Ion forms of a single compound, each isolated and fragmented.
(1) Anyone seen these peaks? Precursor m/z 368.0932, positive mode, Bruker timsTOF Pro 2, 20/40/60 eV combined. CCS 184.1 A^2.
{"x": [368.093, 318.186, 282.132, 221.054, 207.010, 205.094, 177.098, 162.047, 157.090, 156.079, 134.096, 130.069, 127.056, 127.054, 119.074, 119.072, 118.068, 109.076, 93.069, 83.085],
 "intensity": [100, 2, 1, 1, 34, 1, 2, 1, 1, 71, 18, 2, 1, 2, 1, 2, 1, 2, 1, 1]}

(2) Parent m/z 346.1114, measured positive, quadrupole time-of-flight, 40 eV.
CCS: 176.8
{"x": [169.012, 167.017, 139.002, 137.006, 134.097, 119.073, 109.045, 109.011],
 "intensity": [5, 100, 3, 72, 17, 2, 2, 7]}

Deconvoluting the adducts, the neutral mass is 345.1040 from 368.0932 as [M+Na]+; 345.1041 from 346.1114 as [M+H]+.
Formula: C18H19NO4S
Fragments: from the [M+H]+ precursor, 167.017 C8H7O2S+; 137.006 C7H5OS+; 134.097 C9H12N+; 109.011 C6H5S+
Smiles: CN(C(=O)c1cc2c(s1)CCOC2)C(Cc1ccccc1)C(=O)O
